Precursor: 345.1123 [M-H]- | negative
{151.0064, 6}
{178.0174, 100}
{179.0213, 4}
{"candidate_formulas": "C17H19ClN4O2 (-0.2 ppm), C15H20F6S (+1.7 ppm), C16H24FO3PS (+8.1 ppm); 86 CHNOPSFCl formulas within 10 ppm", "formula": "C17H19ClN4O2", "precursor_ion": "C17H18ClN4O2-", "fragments": "178.0174 C8H5ClN3-", "rdbe": "10", "smiles": "CC(NC(=O)C1CCCC1)C(=O)Nc1ccc2cc(Cl)cnc2n1", "name": "N-(6-chloro-1,8-naphthyridin-2-yl)-2-(cyclopentylformamido)propanamide", "instrument": "Bruker timsTOF Pro 2", "collision_energy": "40 eV", "ccs": "190.0"}
